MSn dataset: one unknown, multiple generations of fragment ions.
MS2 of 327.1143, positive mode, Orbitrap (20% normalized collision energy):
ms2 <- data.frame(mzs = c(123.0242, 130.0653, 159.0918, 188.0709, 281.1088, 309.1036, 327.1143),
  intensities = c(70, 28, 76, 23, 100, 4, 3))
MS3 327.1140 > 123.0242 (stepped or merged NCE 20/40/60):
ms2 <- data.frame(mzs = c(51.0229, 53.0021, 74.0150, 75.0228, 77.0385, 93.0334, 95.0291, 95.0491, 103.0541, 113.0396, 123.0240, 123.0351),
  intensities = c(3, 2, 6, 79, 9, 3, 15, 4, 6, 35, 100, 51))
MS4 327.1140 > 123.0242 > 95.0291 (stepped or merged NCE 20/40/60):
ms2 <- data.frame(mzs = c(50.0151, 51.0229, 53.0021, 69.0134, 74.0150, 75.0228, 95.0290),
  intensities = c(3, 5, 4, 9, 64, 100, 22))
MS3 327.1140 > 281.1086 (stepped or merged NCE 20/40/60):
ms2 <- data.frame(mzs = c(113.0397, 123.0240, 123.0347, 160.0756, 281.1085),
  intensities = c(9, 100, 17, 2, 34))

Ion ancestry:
C18H16FN2O3+ -(C11H12N2O2)-> C7H4FO+ -(CO)-> C6H4F+
C18H16FN2O3+ -(CH2O2)-> C17H14FN2O+
State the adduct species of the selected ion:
[M+H]+
Molecular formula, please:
C18H15FN2O3
Compound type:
Benzoic acids and derivatives
What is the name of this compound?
2-[(4-fluorobenzoyl)amino]-3-(1H-indol-3-yl)propanoic acid
Tentative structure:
O=C(NC(Cc1c[nH]c2ccccc12)C(=O)O)c1ccc(F)cc1
